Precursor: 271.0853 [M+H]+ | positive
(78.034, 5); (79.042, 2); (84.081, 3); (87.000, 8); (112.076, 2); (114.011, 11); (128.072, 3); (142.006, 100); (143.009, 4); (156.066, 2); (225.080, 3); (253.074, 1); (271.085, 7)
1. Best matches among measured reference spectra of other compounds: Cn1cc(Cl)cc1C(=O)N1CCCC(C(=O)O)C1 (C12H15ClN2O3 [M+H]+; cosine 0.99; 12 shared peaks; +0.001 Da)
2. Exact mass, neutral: 270.0771
3. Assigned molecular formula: C12H15ClN2O3
4. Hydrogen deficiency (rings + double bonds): 6
5. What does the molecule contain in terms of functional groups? carboxylic acid, amide, pyrrolidine, aryl chloride
6. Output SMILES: Cn1cc(Cl)cc1C(=O)N1CCC(C)(C(=O)O)C1
7. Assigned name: 1-(4-chloro-1-methyl-1H-pyrrole-2-carbonyl)-3-methylpyrrolidine-3-carboxylic acid
8. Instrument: Bruker timsTOF Pro 2
9. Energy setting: stepped 20/40/60 eV
10. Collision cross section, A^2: 157.6
